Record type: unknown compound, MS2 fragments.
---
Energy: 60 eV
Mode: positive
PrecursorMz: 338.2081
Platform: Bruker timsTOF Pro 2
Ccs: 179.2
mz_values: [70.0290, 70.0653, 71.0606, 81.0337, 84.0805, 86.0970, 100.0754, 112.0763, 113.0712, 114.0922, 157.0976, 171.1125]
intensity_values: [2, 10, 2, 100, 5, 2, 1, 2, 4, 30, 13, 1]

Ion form [M+H]+; neutral M computed as 338.2081 - 1.0073 = 337.2008.
Elemental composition C17H27N3O4 (+2.0 ppm, RDBE 6), picked from 25 formulas within 10 ppm.
Sub-formulas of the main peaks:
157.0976 C7H13N2O2+, loss of C10H15NO2
114.0922 C6H12NO+, loss of C11H16N2O3
113.0712 C5H9N2O+, loss of C12H19NO3
84.0805 C5H10N+, loss of C12H18N2O4
81.0337 C5H5O+, loss of C12H23N3O3
70.0653 C4H8N+, loss of C13H20N2O4
Which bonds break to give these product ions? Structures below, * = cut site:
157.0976 *C(=O)NCCN1CCOCC1
114.0922 *CCN1CCOCC1
81.0337 *Cc1ccco1
Structure: O=C(NCCN1CCOCC1)N(Cc1ccco1)CC1CCCO1 (C17H27N3O4).
